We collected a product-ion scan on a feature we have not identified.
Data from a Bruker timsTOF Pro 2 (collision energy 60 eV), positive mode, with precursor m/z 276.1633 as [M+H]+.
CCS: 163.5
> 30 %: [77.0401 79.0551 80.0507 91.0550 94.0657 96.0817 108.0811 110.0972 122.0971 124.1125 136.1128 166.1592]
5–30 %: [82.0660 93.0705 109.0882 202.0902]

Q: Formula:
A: C13H25NO3S
Q: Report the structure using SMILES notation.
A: OC(CN1CCCC2(CCS(=O)(=O)C2)C1)C(C)C
